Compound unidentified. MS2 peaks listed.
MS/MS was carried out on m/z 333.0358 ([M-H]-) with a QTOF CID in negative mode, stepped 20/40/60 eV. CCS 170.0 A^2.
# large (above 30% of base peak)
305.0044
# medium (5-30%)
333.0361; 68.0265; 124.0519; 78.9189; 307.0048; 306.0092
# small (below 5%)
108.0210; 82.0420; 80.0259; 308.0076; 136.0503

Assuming [M-H]-, subtracting the adduct gives 333.0358 + 1.0073 = 334.0431 Da for the neutral.
Elemental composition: C14H15BrN4O, +0.5 ppm, RDBE 9.
Subformula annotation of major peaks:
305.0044 C12H10BrN4O-, loss of ethylene (C2H4)
108.0210 C4H2N3O-, loss of C10H12BrN
82.0420 C3H4N3-, loss of C11H10BrNO
78.9189 Br-, loss of C14H14N4O; bromide
68.0265 C2H2N3-, loss of C12H12BrNO
Fragment-to-structure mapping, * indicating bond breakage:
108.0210 *C(=O)Cn1cncn1
82.0420 *Cn1cncn1
68.0265 *n1cncn1
Taken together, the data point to n1cnn(CC(=O)NC2(c3cccc(Br)c3)CCC2)c1 (C14H15BrN4O).
